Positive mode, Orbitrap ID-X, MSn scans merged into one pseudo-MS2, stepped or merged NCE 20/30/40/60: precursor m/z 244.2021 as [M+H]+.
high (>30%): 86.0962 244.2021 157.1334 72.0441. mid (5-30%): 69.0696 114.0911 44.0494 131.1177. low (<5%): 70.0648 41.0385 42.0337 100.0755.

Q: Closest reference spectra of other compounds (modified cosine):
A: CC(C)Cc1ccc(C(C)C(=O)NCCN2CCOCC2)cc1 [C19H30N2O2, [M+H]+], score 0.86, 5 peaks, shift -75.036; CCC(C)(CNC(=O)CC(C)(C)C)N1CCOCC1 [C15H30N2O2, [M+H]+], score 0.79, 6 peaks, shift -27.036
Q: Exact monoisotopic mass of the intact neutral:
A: 243.1947
Q: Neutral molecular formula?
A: C12H25N3O2
Q: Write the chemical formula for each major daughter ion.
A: 157.1334 C8H17N2O+, 131.1177 C6H15N2O+, 114.0911 C6H12NO+, 86.0962 C5H12N+, 72.0441 C3H6NO+, 69.0696 C5H9+, 44.0494 C2H6N+
Q: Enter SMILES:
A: C(CNC(=O)C(N)C(C)CC)N1CCOCC1
